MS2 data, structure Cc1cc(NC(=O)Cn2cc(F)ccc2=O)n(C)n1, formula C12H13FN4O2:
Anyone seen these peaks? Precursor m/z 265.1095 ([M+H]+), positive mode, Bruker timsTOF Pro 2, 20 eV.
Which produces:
dominant, >30%: 112.087 [C5H10N3+]; 154.030 [C7H5FNO2+]
intermediate, 5-30%: 126.035 [C6H5FNO+]; 265.110 [C12H14FN4O2+]
CCS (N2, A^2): 157.5
